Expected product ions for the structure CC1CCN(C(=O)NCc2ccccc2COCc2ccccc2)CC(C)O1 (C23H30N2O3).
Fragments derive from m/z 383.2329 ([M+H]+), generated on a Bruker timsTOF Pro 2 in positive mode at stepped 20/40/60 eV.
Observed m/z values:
70.0657 8
91.0548 17
114.0555 22
130.1232 15
146.0605 8
156.1024 19
275.1762 100
383.2337 8
Ion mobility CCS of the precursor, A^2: 191.8
